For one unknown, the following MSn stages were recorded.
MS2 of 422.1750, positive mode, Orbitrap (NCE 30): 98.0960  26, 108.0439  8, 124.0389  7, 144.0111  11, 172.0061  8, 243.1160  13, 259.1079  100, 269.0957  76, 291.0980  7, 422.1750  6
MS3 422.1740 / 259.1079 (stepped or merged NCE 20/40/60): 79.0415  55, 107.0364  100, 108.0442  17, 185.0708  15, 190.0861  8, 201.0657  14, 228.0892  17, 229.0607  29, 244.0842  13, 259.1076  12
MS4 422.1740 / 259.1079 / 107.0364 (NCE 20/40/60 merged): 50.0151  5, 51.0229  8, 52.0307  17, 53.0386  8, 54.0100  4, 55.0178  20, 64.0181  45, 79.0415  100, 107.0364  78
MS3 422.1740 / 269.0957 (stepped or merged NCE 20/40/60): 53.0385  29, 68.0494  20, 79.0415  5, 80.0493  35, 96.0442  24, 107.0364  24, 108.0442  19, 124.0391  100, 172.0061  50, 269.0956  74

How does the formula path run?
C20H28N3O5S+, minus C6H13NO2S gives C14H15N2O3+, minus C8H10NO2 gives C6H5NO+
C20H28N3O5S+, minus C8H11NO2 gives C12H17N2O3S+
adduct: [M+H]+
formula: C20H27N3O5S
smiles: COc1ccc(OC)c(NC(=O)c2cc(S(=O)(=O)N3CCCC(C)C3)cn2C)c1
name: N-(2,5-dimethoxyphenyl)-1-methyl-4-[(3-methylpiperidin-1-yl)sulfonyl]-1H-pyrrole-2-carboxamide
